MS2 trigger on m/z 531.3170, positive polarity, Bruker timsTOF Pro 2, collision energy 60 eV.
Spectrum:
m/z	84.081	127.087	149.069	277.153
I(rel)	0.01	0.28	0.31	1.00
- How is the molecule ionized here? [2M+Na]+
- Looking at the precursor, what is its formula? C26H44N4NaO6+
- Can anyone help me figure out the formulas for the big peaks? 277.153 C13H22N2NaO3+; 149.069 C6H10N2NaO+; 127.087 C6H11N2O+
- Predicted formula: C13H22N2O3
- Hydrogen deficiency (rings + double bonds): 4
- Write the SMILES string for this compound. NC(=O)N1CCCC1COC(=O)CC1CCCC1
